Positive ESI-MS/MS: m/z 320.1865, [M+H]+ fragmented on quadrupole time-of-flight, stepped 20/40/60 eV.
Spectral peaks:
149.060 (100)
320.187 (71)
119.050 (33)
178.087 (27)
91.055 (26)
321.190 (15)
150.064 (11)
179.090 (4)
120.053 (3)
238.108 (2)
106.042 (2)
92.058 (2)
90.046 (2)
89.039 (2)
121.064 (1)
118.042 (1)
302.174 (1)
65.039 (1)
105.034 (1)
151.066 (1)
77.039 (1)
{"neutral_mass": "319.1784", "precursor_ion": "C18H26NO4+", "fragments": "178.087 C10H12NO2+; 149.060 C9H9O2+; 119.050 C8H7O+; 91.055 C7H7+", "diagnostic_ions": "91.055 = benzyl/tropylium", "formula": "C18H25NO4", "rdbe": "7", "groups": "ester, alcohol, methoxy, tertiary amine, benzene ring, piperidine", "smiles": "COC(=O)c1cccc(CN2CC(O)C(O)CC23CCCC3)c1", "name": "rac-methyl 3-{[(8R,9S)-8,9-dihydroxy-6-azaspiro[4.5]decan-6-yl]methyl}benzoate"}
